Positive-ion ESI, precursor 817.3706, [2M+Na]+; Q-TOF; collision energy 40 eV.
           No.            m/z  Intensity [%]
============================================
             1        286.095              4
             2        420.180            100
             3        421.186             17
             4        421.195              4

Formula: C21H24FN5O2
Fragments: 420.180 C21H24FN5NaO2+, 286.095 C16H13N3NaO+
Rdbe: 12
Smiles: Cn1ncc2c1CCCC2N(C)C(=O)CCCc1nc(-c2ccc(F)cc2)no1
Name: 4-[3-(4-fluorophenyl)-1,2,4-oxadiazol-5-yl]-N-methyl-N-(1-methyl-4,5,6,7-tetrahydro-1H-indazol-4-yl)butanamide
